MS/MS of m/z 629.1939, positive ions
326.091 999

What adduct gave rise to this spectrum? [2M+Na]+
What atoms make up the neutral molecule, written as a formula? C15H14FN3O3
Report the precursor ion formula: C30H28F2N6NaO6+
Which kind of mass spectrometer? Bruker timsTOF Pro 2
Which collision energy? stepped 20/40/60 eV
Collision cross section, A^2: 256.8
